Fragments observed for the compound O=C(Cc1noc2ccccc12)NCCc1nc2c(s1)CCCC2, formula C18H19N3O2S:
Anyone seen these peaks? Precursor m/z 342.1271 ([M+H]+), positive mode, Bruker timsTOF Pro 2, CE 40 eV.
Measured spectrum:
S over 30%	166.069 [C9H12NS+]
M 5 to 30%	154.069 [C8H12NS+] / 160.040 [C9H6NO2+] / 183.096 [C9H15N2S+]
W up to 5%	132.045 [C8H6NO+] / 138.038 [C7H8NS+] / 168.065
